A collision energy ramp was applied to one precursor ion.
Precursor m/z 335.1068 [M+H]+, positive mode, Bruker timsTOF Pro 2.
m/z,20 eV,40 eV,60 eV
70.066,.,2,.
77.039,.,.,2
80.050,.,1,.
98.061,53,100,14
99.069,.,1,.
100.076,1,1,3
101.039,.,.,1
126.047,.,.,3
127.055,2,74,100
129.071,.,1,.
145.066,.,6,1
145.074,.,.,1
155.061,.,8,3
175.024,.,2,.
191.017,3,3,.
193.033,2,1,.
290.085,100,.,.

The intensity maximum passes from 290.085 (C15H16NO3S+) at low energy to 127.055 (C10H7+) at high energy.
FORMULA: C16H18N2O4S
SMILES: CC1OCCN(S(=O)(=O)c2ccc3ccccc3c2)C1C(N)=O
